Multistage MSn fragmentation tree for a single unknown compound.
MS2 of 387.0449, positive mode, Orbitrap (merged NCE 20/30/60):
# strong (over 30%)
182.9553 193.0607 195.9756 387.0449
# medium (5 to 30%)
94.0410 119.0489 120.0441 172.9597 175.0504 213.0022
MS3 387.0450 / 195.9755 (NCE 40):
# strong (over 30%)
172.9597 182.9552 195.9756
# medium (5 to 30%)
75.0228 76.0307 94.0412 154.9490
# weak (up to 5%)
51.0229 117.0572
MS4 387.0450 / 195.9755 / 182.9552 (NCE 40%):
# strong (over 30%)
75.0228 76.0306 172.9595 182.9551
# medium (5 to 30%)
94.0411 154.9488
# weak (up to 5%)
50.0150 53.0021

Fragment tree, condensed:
C17H16BrN4O2+, minus C9H9N3O2 gives C8H7BrN+
1. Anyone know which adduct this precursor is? [M+H]+
2. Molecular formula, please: C17H15BrN4O2
3. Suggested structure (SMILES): CC(=NNC(=O)c1cc(-c2ccc(C)o2)[nH]n1)c1ccc(Br)cc1
